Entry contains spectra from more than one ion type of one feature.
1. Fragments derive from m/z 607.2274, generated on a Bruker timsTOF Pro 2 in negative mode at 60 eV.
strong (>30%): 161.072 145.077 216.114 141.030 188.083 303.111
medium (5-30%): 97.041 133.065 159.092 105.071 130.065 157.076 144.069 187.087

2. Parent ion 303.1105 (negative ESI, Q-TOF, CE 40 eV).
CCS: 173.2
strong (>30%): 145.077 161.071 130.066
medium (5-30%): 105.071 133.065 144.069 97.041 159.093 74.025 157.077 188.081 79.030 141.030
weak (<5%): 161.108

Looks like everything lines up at 304.1173 from 607.2274 as [2M-H]-; 304.1178 from 303.1105 as [M-H]- neutral.
Formula: C14H16N4O4
Give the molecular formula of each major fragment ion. from the [M-H]- precursor, 188.081 C10H10N3O-; 105.071 C8H9-; 74.025 C2H4NO2-
2D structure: Cc1ccc(C)cc1-n1cnc(=O)n1CC(=O)NCC(=O)O
Which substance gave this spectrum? 2-{2-[2-(2,5-dimethylphenyl)-5-oxo-2,5-dihydro-1H-1,2,4-triazol-1-yl]acetamido}acetic acid
